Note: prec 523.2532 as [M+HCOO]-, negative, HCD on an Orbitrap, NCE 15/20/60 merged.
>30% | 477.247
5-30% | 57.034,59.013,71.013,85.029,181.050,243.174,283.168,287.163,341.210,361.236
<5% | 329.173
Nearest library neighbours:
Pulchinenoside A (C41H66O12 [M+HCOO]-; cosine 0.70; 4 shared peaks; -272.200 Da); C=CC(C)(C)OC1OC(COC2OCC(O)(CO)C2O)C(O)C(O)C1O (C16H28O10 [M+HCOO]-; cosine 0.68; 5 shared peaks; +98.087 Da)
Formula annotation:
C26H38O8
Name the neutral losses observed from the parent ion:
CH2O2 (formic acid from the adduct) to 477.247
Structurally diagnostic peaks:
59.013 = acetate or sugar cross-ring ion
Predicted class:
Steroids and steroid derivatives / Steroid acids
Assigned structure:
O1C(=O)C2C(C)(C(=C)CC3C(C)(CCC(=O)O)C(C(C)(C)O)CCC23C)C(=O)C1(C)C(=O)OC
